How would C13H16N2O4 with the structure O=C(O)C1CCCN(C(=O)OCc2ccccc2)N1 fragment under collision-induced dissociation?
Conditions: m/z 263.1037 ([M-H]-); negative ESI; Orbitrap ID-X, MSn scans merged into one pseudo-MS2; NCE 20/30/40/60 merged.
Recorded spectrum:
m/z	Int.	ion
41.998	776	CNO-
77.040	23	C6H5-
84.045	26	C4H6NO-
107.050	254	C7H7O-
111.056	1000	C5H7N2O-
263.104	166	C13H15N2O4-
